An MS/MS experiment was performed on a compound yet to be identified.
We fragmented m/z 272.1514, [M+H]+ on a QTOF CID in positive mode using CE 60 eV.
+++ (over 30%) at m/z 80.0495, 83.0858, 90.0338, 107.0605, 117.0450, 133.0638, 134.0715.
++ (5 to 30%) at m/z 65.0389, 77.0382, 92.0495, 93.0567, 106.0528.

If [M+H]+ is correct, the neutral compound is 272.1514 - 1.0073 = 271.1441 Da.
We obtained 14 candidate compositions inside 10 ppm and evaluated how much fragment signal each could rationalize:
C11H18FN5O2 -1.2 ppm, 85%
C14H17N5O +3.0 ppm, 100%
C12H22N3O2P -3.1 ppm, 85%
C14H17N5O is favoured by the fragmentation data (+3.0 ppm; RDBE 9).
Assigned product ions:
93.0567 C6H7N+, loss of C8H11N4O
92.0495 C6H6N+, loss of C8H12N4O
90.0338 C6H4N+, loss of C8H14N4O
83.0858 C6H11+, loss of C8H7N5O
80.0495 C5H6N+, loss of C9H12N4O
77.0382 C6H5+, loss of C8H13N5O; phenyl
65.0389 C5H5+, loss of C9H13N5O
Rough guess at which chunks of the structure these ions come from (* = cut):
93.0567 *Nc1cccc(*)c1
92.0495 *Nc1cccc(*)c1
90.0338 *Nc1cccc(*)c1
83.0858 *C1CCCCC1
The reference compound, O=C(Nc1cccc(-n2cnnn2)c1)C1CCCCC1, has the formula C14H17N5O.
